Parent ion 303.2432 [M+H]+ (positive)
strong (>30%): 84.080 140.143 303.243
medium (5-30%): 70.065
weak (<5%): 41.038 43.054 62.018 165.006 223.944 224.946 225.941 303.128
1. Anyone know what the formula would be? C19H30N2O
2. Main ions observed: 140.143 C9H18N+; 84.080 C5H10N+; 70.065 C4H8N+
3. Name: 1-isopentyl-N-mesityl-2-pyrrolidinecarboxamide
4. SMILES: Cc1cc(C)c(NC(=O)C2CCCN2CCC(C)C)c(C)c1
5. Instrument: Orbitrap ID-X
6. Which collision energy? merged NCE 20/30/60
